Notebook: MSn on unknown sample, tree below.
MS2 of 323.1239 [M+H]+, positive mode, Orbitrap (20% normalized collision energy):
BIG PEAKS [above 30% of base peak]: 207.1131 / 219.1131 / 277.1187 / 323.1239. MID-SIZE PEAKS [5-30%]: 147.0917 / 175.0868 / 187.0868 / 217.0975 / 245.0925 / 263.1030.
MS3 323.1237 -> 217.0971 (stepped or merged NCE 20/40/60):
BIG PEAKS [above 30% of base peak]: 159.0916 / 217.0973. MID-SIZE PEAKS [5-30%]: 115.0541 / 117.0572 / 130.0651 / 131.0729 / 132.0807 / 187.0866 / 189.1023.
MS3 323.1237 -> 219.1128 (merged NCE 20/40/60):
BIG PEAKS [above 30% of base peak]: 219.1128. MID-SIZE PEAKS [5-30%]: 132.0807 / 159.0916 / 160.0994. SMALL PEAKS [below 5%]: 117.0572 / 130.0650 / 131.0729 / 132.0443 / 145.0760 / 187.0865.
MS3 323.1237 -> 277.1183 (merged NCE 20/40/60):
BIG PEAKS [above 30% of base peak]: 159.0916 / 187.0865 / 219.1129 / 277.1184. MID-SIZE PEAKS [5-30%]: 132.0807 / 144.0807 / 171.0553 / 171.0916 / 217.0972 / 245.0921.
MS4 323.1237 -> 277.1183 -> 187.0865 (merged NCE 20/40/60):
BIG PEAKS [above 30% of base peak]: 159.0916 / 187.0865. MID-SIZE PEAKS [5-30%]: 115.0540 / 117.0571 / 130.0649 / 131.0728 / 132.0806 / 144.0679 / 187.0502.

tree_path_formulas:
C15H19N2O6+ -(C3H6O4)-> C12H13N2O2+
C15H19N2O6+ -(C3H4O4)-> C12H15N2O2+
C15H19N2O6+ -(CH2O2)-> C14H17N2O4+ -(C3H6O3)-> C11H11N2O+
Formula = C15H18N2O6
Smiles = O(C)C(=O)N1CCCc2cc(NC(=O)COCC(=O)O)ccc21
